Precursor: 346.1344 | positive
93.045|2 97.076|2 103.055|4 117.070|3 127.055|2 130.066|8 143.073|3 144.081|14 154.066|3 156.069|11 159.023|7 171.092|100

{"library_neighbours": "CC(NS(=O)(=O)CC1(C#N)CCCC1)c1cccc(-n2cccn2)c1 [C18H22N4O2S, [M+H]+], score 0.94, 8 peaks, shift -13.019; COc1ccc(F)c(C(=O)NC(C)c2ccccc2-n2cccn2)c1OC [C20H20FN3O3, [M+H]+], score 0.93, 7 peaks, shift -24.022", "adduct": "[M+H]+", "formula": "C16H19N5O2S", "fragments": "171.092 C11H11N2+; 156.069 C10H8N2+; 103.055 C8H7+", "smiles": "CCn1cc(S(=O)(=O)NC(C)c2cccc(-n3cccn3)c2)cn1", "instrument": "Bruker timsTOF Pro 2", "collision_energy": "40 eV", "ccs": "176.9"}
